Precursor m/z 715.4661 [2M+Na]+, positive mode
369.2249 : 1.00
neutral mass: 346.2369
formula: C19H30N4O2
instrument: Bruker timsTOF Pro 2
collision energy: 40 eV
ccs: 269.5
